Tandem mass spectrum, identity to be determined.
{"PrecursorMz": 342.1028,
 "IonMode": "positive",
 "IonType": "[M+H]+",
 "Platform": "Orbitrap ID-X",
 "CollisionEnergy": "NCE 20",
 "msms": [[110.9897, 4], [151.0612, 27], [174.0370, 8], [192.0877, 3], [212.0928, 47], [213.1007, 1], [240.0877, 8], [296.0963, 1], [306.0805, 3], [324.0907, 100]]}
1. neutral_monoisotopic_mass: 341.0946
2. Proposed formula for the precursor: C16H16N5O2S+
3. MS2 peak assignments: 324.0907 C16H14N5OS+, 240.0877 C12H10N5O+, 212.0928 C11H10N5+
4. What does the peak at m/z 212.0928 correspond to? C11H10N5+
5. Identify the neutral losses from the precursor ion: H2O (water) to 324.0907
6. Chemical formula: C16H15N5O2S
7. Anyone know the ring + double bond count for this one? 12
8. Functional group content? alcohol, aniline nitrogen, furan, thiophene, imidazole, pyrimidine
9. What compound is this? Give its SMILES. c1cc(-c2cccs2)oc1C(O)CNc1ncnc2c1ncn2C
